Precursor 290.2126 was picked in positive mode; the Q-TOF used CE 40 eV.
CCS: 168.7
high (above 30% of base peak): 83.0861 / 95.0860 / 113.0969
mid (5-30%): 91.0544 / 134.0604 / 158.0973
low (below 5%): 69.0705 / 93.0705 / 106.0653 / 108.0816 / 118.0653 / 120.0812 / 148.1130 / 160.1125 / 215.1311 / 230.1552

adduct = [M+H]+
neutral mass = 289.2042
candidate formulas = C11H27N7S (+1.6 ppm), C18H27NO2 (+4.0 ppm), C13H28ClN5 (+6.9 ppm), C11H24FN7O (+9.3 ppm); 7 CHNOPSFCl formulas within 10 ppm
formula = C18H27NO2
smiles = Cc1cccc(C(C)C)c1NC(=O)C1OCCC1C(C)C
